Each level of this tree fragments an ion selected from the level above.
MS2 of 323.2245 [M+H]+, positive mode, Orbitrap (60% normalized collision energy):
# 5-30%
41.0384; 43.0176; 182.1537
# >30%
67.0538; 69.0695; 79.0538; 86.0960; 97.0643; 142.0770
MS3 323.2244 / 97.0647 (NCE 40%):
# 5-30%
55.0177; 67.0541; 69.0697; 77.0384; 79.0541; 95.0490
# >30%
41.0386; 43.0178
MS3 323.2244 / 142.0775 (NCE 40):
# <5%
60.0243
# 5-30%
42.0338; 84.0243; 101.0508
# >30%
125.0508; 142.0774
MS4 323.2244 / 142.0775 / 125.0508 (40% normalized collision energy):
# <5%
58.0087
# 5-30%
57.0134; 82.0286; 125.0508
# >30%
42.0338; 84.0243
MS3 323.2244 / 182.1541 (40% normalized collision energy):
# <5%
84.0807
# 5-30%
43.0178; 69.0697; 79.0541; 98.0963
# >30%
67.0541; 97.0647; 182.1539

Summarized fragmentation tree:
C17H28FN4O+, minus C11H19FN4 gives C6H9O+
C17H28FN4O+, minus C11H19NO gives C6H9FN3+, minus H3N gives C6H6FN2+
C17H28FN4O+, minus C6H8FN3 gives C11H20NO+
Formula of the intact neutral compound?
C17H27FN4O
Write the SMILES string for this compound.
Cc1nc(C)c(F)c(NCC2(N3CCCCC3)CCOCC2)n1
